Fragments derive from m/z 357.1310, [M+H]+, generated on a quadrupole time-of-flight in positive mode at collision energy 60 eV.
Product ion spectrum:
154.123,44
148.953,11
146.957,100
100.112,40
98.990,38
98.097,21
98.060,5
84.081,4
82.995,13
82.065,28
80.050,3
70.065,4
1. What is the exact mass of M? 356.1228
2. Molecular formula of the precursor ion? C16H25N2O3S2+
3. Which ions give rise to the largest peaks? 154.123 C9H16NO+, 146.957 C4H3O2S2+, 100.112 C6H14N+, 98.097 C6H12N+, 82.065 C5H8N+
4. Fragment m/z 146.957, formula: C4H3O2S2+
5. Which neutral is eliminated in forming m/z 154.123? C7H9NO2S2
6. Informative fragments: 84.081 = tetrahydropyridinium (piperidine type)
7. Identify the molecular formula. C16H24N2O3S2
8. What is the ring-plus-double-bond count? 6
9. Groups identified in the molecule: amide, sulfonamide, piperidine, thiophene
10. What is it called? 1-[1-(thiophene-2-sulfonyl)piperidine-4-carbonyl]azepane
11. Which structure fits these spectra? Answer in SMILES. O=C(C1CCN(S(=O)(=O)c2cccs2)CC1)N1CCCCCC1
